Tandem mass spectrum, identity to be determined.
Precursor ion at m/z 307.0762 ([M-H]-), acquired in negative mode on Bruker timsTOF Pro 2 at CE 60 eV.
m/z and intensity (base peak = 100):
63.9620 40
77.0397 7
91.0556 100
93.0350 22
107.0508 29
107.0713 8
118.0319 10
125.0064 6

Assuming [M-H]-, what neutral mass results? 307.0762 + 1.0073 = 308.0835 Da.
Exam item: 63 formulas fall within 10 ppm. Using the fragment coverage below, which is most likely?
C14H16N2O4S +1.3 ppm, 100%
C11H17FN2O5S -2.4 ppm, 100%
C9H17ClN6O2S +4.1 ppm, 100%
C8H17N6O3PS +4.6 ppm, 100%
Result: C14H16N2O4S (+1.3 ppm, RDBE 8). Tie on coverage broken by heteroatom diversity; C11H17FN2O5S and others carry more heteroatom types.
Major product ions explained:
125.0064 C6H5OS-, loss of C8H10N2O3
107.0508 C7H7O-, loss of C7H8N2O3S
93.0350 C6H5O-, loss of C8H10N2O3S
91.0556 C7H7-, loss of C7H8N2O4S
77.0397 C6H5-, loss of C8H10N2O4S
63.9620 O2S-, loss of C14H15N2O2
Rough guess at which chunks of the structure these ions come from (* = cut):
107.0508 *OCc1ccccc1*
91.0556 *Cc1ccccc1*
77.0397 *c1ccccc1*
It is N-(4-cyclopropyl-1,2-oxazol-3-yl)-2-(methoxymethyl)benzene-1-sulfonamide, C14H16N2O4S; SMILES string COCc1ccccc1S(=O)(=O)Nc1nocc1C1CC1.
